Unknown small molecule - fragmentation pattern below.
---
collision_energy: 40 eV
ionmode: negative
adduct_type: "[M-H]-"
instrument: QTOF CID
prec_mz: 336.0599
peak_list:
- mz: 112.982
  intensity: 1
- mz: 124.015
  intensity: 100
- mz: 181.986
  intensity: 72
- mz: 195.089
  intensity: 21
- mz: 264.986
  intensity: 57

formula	C13H15N5O2S2
smiles	O=C(CNC(=O)N1CCCC1)Nc1nnc(-c2ccsc2)s1
